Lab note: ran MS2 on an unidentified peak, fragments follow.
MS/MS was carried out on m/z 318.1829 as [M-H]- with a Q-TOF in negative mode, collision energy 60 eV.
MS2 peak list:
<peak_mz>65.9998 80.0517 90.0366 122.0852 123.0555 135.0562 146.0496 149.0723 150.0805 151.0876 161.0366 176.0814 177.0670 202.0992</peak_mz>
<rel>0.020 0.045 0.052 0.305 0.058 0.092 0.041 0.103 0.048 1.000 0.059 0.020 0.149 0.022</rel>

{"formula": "C17H25N3O3", "groups": "amide, morpholine, pyrimidine", "smiles": "Cc1nc(C(C)C)[nH]c(=O)c1C(=O)N1CCOC2(CCCC2)C1"}
